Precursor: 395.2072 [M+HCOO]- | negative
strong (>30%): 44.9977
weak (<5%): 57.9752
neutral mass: 350.2093
formula: C20H30O5
fragments: 44.9977 CHO2-
class: Lactones / Gamma butyrolactones
smiles: C=C1CCC2C(C)(CO)C(O)CCC2(C)C1CC=C1C(=O)OCC1O
name: Andrographolide
main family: Acanthaceae
instrument: Orbitrap ID-X
collision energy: NCE 60
